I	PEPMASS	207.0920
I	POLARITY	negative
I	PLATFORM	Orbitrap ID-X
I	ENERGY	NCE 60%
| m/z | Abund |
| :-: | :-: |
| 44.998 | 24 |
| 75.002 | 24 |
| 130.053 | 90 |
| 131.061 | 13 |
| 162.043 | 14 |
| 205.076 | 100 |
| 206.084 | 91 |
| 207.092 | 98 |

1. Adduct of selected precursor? [M-H]-
2. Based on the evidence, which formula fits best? C14H12N2
3. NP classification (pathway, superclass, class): Alkaloids > Anthranilic acid alkaloids
4. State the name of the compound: Bendazol
5. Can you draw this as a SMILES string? c1ccc(Cc2nc3ccccc3[nH]2)cc1
6. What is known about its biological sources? Illicium verum
